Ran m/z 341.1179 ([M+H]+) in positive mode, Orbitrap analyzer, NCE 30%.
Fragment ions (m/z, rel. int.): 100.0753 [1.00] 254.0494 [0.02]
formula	C16H16N6OS
fragments	100.0753 C5H10NO+
diagnostic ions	100.0753 = methylene-morpholinium
groups	tertiary amine; benzene ring; indole; morpholine
smiles	n12nc(-c3c[nH]c4ccccc34)sc1nnc2CN1CCOCC1
